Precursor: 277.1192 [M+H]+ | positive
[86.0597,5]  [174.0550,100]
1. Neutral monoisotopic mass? 276.1110
2. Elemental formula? C14H16N2O4
3. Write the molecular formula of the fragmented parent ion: C14H17N2O4+
4. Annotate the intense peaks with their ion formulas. 174.0550 C10H8NO2+, 86.0597 C4H8NO+
5. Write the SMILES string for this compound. O=C(O)CCCNC(=O)c1ccc2c(c1)CCC(=O)N2
6. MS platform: Orbitrap ID-X
7. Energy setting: NCE 20
